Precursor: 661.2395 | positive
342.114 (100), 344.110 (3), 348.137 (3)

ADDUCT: [2M+Na]+
FORMULA: C17H21NO3S
INSTRUMENT: Bruker timsTOF Pro 2
COLLISION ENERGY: 20 eV
CCS: 249.8
